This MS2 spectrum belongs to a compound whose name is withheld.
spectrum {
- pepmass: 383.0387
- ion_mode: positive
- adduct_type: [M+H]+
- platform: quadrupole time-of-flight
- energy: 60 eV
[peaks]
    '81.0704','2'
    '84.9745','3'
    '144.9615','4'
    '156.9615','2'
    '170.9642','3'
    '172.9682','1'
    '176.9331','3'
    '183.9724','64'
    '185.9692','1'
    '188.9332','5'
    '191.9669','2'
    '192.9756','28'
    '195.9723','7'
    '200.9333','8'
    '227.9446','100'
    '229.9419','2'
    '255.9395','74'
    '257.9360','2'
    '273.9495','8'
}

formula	C17H16Cl2N2O2S
smiles	O=C(c1csc(-c2ccc(Cl)c(Cl)c2)n1)N1CC2CCC(O)C2C1
